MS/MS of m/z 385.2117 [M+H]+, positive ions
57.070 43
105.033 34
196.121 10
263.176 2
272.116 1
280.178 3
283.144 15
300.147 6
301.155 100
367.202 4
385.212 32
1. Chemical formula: C22H28N2O4
2. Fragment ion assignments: 301.155 C17H21N2O3+; 283.144 C17H19N2O2+; 196.121 C10H16N2O2+; 105.033 C7H5O+; 57.070 C4H9+
3. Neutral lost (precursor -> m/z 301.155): C5H8O
4. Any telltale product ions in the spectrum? 105.033 = benzoyl, 57.070 = butyl cation
5. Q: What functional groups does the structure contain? amide; benzene ring
6. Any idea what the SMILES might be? CCOc1cc(NC(=O)C(C)(C)C)c(OCC)cc1NC(=O)c1ccccc1
7. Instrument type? Orbitrap ID-X
8. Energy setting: 20% (normalized)
